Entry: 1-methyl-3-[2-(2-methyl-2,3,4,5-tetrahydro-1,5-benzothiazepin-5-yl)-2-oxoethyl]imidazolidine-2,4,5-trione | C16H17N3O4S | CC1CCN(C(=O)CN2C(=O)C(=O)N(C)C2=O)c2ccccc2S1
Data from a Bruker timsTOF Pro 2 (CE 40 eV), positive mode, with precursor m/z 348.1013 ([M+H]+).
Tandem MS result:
94.066 0.185 / 113.035 0.439 / 124.022 0.136 / 136.022 0.176
137.029 0.155 / 138.038 1.000 / 141.030 0.401 / 146.097 0.180
148.022 0.089 / 150.038 0.133 / 179.077 0.148 / 180.085 0.498
